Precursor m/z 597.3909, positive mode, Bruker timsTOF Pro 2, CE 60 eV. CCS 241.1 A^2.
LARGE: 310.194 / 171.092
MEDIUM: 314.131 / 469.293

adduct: [2M+Na]+
formula: C17H25N3O
name: 2-methyl-N-[2-(pyridin-3-yl)ethyl]-octahydro-1H-indole-1-carboxamide
smiles: O=C(NCCc1cccnc1)N1C(C)CC2CCCCC21
